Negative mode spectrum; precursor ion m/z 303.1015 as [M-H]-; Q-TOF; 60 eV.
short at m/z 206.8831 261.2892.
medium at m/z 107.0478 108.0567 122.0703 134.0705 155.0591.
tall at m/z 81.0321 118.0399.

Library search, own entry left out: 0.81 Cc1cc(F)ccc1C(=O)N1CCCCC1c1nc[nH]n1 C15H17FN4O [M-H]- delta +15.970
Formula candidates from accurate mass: C15H17ClN4O (-1.0 ppm), C9H21FN2O6S (-5.5 ppm), C9H19ClF2N4O3 (-8.5 ppm); 50 CHNOPSFCl formulas within 10 ppm
Molecular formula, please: C15H17ClN4O
Best-matching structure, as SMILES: Cc1ccc(C(=O)N2CCCCC2c2nc[nH]n2)cc1Cl
